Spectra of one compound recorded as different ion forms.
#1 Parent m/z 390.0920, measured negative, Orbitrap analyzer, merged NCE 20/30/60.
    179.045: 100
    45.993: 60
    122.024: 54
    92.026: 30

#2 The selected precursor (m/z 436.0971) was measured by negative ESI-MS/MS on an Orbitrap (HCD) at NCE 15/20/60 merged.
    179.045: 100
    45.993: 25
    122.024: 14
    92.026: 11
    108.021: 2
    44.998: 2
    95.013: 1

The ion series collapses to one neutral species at 391.0993 from 390.0920 as [M-H]-; 391.0989 from 436.0971 as [M+HCOO]-.
FORMULA	C21H17N3O3S
FRAGMENTS	from the [M-H]- precursor, 45.993 NO2-
SMILES	CN(C(=O)c1ccccc1[N+](=O)[O-])C(c1cccs1)c1c[nH]c2ccccc12
